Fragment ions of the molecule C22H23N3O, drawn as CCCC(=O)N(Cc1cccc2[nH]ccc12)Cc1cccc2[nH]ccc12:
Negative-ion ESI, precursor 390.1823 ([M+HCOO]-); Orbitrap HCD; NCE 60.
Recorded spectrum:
41.9980 7
44.9976 100
86.0604 69
116.0498 8
143.0605 3
215.1182 60
